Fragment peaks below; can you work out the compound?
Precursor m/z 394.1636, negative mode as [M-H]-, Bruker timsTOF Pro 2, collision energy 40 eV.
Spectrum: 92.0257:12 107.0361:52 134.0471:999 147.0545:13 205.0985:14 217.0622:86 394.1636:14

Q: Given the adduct [M-H]-, what is the neutral mass? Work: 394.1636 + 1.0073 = 395.1709 Da.
Elemental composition C19H21N7O3 (+0.7 ppm, RDBE 13), picked from 94 formulas within 10 ppm.
Can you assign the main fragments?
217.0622 C11H9N2O3-, loss of C8H11N5
134.0471 C5H4N5-, loss of C14H16N2O3; deprotonated adenine
Fragments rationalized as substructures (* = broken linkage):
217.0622 *Oc1cc(NC(*)=O)ccc1N1CCCC1=O
134.0471 *n1cnc2c(N)ncnc21
The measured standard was 2-(6-amino-9H-purin-9-yl)-N-[3-methoxy-4-(2-oxopyrrolidin-1-yl)phenyl]propanamide (C19H21N7O3), SMILES COc1cc(NC(=O)C(C)n2cnc3c(N)ncnc32)ccc1N1CCCC1=O.
